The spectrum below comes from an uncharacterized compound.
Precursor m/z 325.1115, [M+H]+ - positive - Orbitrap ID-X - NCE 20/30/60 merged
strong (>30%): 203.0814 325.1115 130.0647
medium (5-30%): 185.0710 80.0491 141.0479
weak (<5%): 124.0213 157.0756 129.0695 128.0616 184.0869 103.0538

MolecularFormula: C17H16N4OS. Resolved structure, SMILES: Cc1ccc(-c2cc(C(=O)NN=Cc3sccc3C)[nH]n2)cc1.
